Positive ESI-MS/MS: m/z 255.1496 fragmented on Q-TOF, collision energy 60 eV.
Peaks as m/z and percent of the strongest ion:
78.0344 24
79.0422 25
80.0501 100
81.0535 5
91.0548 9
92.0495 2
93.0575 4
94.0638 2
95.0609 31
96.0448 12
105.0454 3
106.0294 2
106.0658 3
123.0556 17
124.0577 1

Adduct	[M+H]+
Formula	C16H18N2O
Smiles	CC(CCc1ccccc1)NC(=O)c1ccncc1
Name	N-(4-phenylbutan-2-yl)pyridine-4-carboxamide
